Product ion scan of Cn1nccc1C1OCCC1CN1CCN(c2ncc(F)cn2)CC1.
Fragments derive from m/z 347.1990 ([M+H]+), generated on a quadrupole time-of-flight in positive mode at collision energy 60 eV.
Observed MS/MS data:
78.034 8
82.065 19
97.020 35
113.051 8
114.047 14
124.031 27
126.047 14
137.052 7
138.047 23
140.062 57
151.054 18
152.062 28
164.062 15
165.058 23
166.078 100
180.081 55
